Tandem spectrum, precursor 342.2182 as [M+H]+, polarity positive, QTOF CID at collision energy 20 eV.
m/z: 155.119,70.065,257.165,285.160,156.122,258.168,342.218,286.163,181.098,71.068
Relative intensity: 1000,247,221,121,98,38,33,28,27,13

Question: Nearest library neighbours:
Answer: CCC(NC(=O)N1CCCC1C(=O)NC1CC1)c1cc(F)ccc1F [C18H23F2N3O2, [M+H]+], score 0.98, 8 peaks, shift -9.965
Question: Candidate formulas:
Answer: C13H27N9S (-0.3 ppm), C20H27N3O2 (+1.7 ppm), C13H24FN9O (+6.3 ppm); 28 CHNOPSFCl formulas within 10 ppm
Question: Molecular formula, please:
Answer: C20H27N3O2
Question: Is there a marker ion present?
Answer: 70.065 = pyrrolinium (proline/pyrrolidine immonium)
Question: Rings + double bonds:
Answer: 9
Question: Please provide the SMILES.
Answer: O=C(NC1CC1)C1CCCN1C(=O)NCCC1Cc2ccccc2C1
Question: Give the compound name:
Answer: N2-cyclopropyl-N1-[2-(2,3-dihydro-1H-inden-2-yl)ethyl]pyrrolidine-1,2-dicarboxamide
